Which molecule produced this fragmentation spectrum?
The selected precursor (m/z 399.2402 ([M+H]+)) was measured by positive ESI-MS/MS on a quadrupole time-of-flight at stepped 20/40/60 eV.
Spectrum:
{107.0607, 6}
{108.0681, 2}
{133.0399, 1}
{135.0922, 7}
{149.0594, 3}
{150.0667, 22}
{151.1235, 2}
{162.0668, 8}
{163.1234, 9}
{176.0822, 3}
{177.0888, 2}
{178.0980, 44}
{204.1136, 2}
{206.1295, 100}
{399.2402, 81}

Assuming [M+H]+, subtracting the adduct gives 399.2402 - 1.0073 = 398.2329 Da for the neutral.
Considering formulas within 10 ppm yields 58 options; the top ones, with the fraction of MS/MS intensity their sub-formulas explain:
C19H31FN4O4 0.0 ppm, 100%
C15H30N10OS +1.1 ppm, 100%
C20H35N2O4P -1.3 ppm, 100%
C22H30N4O3 +2.8 ppm, 100%
C17H31ClN8O +5.0 ppm, 100%
Tie-break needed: C22H30N4O3 = C19H31FN4O4 on fragment coverage. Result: C22H30N4O3 (+2.8 ppm, RDBE 10).
Diagnostic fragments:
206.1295 C11H16N3O+, loss of C11H15NO2
178.0980 C9H12N3O+, loss of C13H19NO2
176.0822 C9H10N3O+, loss of C13H21NO2
163.1234 C10H15N2+, loss of C12H16N2O3
149.0594 C9H9O2+, loss of C13H22N4O
135.0922 C8H11N2+, loss of C14H20N2O3
107.0607 C6H7N2+, loss of C16H24N2O3
Note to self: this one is C(=O)(NCc1ccc(N(CC)CC)nc1)N(CC)CC1COc2ccccc2O1, C22H30N4O3.
